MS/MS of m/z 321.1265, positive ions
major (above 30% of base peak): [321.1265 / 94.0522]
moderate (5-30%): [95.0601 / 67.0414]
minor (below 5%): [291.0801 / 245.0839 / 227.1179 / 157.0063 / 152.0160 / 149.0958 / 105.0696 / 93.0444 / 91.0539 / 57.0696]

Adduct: [M+H]+
Formula: C16H20N2O3S
Fragments: 95.0601 C5H7N2+, 94.0522 C5H6N2+, 93.0444 C5H5N2+
Rdbe: 8
Groups: methoxy, sulfonamide, benzene ring, pyridine
Smiles: c1(OC)ccc(C(C)(C)C)cc1S(=O)(=O)Nc1cccnc1
Instrument: Orbitrap ID-X
Collision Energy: NCE 15/20/45/60 merged
